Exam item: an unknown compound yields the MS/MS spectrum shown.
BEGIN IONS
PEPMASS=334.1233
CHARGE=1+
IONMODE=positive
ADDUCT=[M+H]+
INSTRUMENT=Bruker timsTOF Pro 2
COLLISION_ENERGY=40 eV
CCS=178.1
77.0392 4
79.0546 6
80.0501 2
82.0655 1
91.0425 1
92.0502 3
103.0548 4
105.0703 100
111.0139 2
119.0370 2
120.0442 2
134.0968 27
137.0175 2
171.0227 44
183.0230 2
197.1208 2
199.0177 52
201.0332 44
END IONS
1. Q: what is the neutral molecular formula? C16H19N3O3S
2. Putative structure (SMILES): Cc1ccc(CN(C)C(=O)c2cc(S(N)(=O)=O)cnc2C)cc1
3. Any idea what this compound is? N,2-dimethyl-N-[(4-methylphenyl)methyl]-5-sulfamoylpyridine-3-carboxamide
